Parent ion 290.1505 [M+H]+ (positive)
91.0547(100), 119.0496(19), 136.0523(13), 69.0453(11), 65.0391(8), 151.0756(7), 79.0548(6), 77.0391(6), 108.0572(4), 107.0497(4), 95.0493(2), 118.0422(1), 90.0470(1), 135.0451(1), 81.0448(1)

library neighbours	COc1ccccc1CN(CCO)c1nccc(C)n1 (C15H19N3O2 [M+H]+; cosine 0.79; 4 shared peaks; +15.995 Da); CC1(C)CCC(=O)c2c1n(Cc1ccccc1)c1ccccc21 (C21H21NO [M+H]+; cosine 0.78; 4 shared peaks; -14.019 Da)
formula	C15H19N3O3
fragments	151.0756 C9H11O2+; 136.0523 C6H6N3O+; 119.0496 C8H7O+; 91.0547 C7H7+; 79.0548 C6H7+; 77.0391 C6H5+; 69.0453 C3H5N2+; 65.0391 C5H5+
diagnostic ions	107.0497 = hydroxybenzyl; 91.0547 = benzyl/tropylium; 77.0391 = phenyl
smiles	COc1cc(CCNC(=O)CCn2cccn2)ccc1O
instrument	Bruker timsTOF Pro 2
collision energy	60 eV
ccs	162.5
